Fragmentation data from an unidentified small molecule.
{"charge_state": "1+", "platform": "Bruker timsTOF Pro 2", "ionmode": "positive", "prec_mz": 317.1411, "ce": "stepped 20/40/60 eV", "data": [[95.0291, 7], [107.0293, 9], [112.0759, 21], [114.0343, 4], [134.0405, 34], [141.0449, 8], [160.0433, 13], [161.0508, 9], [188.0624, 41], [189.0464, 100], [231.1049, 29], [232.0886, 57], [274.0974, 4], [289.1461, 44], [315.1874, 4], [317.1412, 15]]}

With [M+H]+ as the ion type, we get M = 317.1411 - 1.0073 = 316.1338.
Within 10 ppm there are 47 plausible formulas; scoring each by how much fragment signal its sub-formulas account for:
C17H21N2O2P -0.8 ppm, 83%
C16H17FN4O2 +0.9 ppm, 98%
C9H14F2N10O +5.7 ppm, 86%
Highest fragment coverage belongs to C16H17FN4O2, which deviates by +0.9 ppm and has RDBE 10.
Reading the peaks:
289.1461 C15H18FN4O+, loss of carbon monoxide (CO)
232.0886 C12H11FN3O+, loss of C4H7NO
231.1049 C12H12FN4+, loss of C4H6O2
189.0464 C10H6FN2O+, loss of C6H12N2O
188.0624 C10H7FN3+, loss of C6H11NO2
Substructure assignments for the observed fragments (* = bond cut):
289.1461 *NCCN(C(=O)c1ccn(-c2ccc(F)cc2)n1)C(*)(C)C
232.0886 *CCN(*)C(=O)c1ccn(-c2ccc(F)cc2)n1
189.0464 *C(=O)c1ccn(-c2ccc(F)cc2)n1
Match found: C16H17FN4O2 / CC1(C)C(=O)NCCN1C(=O)c1ccn(-c2ccc(F)cc2)n1
Isomers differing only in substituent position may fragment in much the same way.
